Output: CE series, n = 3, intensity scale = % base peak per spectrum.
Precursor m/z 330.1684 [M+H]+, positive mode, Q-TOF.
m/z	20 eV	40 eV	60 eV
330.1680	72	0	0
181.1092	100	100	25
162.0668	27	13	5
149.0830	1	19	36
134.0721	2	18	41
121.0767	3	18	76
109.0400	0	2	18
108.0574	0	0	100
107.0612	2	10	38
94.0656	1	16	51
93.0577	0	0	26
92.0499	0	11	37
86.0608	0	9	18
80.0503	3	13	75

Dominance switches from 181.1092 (C8H13N4O+) to 108.0574 (C5H6N3+) across the collision energy range.
Formula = C15H19N7O2
Smiles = c1c(-c2cc(CN3CC(OC)C(c4c[nH]nn4)C3)on2)cnn1C
